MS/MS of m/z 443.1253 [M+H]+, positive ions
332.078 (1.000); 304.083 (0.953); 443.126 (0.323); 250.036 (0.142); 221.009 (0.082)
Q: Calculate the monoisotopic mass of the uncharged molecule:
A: 442.1174
Q: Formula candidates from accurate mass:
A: C24H23ClO6 (-0.7 ppm), C20H21F3N2O4S (+1.4 ppm), C26H22N2OS2 (+1.5 ppm), C20H25Cl2FN4S (+4.3 ppm), C16H25Cl2F5N2O2 (-7.5 ppm); 309 CHNOPSFCl formulas within 10 ppm
Q: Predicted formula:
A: C20H21F3N2O4S
Q: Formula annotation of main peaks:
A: 332.078 C14H16F2NO4S+
Q: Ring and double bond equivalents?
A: 10
Q: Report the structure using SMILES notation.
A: O=C(Nc1ccc(F)cc1)C1CCN(S(=O)(=O)c2ccc(OCC(F)F)cc2)CC1
Q: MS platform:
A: Bruker timsTOF Pro 2
Q: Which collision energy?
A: 20 eV
Q: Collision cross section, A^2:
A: 201.2
